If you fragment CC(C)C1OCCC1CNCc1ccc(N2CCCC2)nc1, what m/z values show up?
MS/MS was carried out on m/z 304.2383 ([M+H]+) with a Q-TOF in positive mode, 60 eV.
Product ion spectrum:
163.1239 100
107.0611 91
133.0769 78
147.0929 64
149.1079 59
161.1079 55
106.0659 46
162.1155 45
134.0974 37
121.0766 35
78.0341 29
